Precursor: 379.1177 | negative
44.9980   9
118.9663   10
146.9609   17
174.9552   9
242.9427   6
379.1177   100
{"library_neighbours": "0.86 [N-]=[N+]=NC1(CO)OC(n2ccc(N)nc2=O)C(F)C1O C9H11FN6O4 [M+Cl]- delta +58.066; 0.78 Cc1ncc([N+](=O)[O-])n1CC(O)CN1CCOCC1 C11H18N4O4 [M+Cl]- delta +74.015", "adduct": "[M+Cl]-", "candidate_formulas": "C13H25FO9 (+0.1 ppm), C17H20N4O4 (-0.5 ppm), C17H26ClFN2S (-1.8 ppm), C11H21N8O3P (+2.5 ppm), C10H17F5N8 (-3.9 ppm); 31 CHNOPSFCl formulas within 5 ppm", "formula": "C17H20N4O4", "fragments": "44.9980 CHO2-", "smiles": "Cc1noc(C2(NC(=O)Nc3ccc4c(c3)OCO4)CCCCC2)n1", "instrument": "Orbitrap ID-X, MSn scans merged into one pseudo-MS2", "collision_energy": "merged NCE 15/20/40/60"}
